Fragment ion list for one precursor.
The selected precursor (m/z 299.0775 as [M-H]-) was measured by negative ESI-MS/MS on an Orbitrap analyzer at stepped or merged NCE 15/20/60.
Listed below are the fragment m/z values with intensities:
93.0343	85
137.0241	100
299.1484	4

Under [M-H]-, neutral M equals 299.0775 + 1.0073 = 300.0848 Da.
Entry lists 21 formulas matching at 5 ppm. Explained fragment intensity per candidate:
C13H16O8 +0.9 ppm, 100%
C14H20O3S2 -2.0 ppm, 100%
C14H12N4O4 -3.6 ppm, 100%
Tie-break: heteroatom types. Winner C13H16O8 (+0.9 ppm, RDBE 6); runner-up C14H20O3S2 needs more element kinds.
Annotated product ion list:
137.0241 C7H5O3-, loss of an anhydrohexose (C6H10O5)
93.0343 C6H5O-, loss of C7H10O7
Conclusion: 4-(beta-D-glucosyloxy)benzoic acid, C13H16O8, O=C(O)c1ccc(OC2OC(CO)C(O)C(O)C2O)cc1.
Class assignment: Organic oxygen compounds > Organooxygen compounds > Carbohydrates and carbohydrate conjugates
What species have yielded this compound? Pinus densiflora, Picea abies, Lithospermum erythrorhizon and others
